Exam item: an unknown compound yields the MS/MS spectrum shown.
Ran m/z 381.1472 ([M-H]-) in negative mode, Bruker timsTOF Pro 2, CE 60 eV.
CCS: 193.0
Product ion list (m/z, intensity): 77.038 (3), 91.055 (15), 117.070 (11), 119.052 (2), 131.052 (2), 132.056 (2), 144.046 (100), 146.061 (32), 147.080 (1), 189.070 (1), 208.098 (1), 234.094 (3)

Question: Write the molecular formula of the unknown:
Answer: C21H22N2O5
Question: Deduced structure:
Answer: COc1cccc(C(C)(CC(=O)O)NC(=O)CN2Cc3ccccc3C2=O)c1
